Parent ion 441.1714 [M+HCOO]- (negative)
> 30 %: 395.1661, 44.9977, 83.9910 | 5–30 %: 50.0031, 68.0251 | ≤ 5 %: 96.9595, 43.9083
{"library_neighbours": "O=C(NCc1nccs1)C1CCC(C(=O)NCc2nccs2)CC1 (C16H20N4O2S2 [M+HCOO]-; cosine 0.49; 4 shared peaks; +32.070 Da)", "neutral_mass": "396.1732", "candidate_formulas": "C20H24N6OS (-0.1 ppm), C18H29N4O2PS (-4.3 ppm), C17H30FO7P (+4.7 ppm); 59 CHNOPSFCl formulas within 5 ppm", "formula": "C20H24N6OS", "fragments": "395.1661 C20H23N6OS-, 83.9910 C3H2NS-, 50.0031 C3N-", "neutral_losses": "CH2O2 (formic acid from the adduct) to 395.1661", "smiles": "O=C(CN1CCC(Cn2ccnn2)CC1)NC(c1ccccc1)c1nccs1", "instrument": "Orbitrap ID-X, MSn scans merged into one pseudo-MS2", "collision_energy": "stepped or merged NCE 15/20/40/60"}
